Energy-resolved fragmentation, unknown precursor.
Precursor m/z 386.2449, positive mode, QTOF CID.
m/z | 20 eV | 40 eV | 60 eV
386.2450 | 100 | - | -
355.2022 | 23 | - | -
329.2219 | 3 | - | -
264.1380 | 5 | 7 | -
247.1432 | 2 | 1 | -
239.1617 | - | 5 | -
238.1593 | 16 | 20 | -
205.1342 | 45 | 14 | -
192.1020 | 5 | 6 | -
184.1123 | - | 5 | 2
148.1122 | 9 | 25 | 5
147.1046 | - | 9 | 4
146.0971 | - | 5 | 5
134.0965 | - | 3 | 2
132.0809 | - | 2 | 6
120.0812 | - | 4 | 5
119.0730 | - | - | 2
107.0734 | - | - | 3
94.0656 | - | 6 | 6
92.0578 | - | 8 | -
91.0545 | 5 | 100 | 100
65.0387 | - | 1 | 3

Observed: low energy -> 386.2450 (C22H32N3O3+) base peak; high energy -> 91.0545 (C7H7+) base peak.
Question: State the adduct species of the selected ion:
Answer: [M+H]+
Question: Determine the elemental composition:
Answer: C22H31N3O3
Question: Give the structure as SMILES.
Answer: CNC(=O)c1ccc(C2CCCCN2CC(O)COCc2ccccc2)n1C
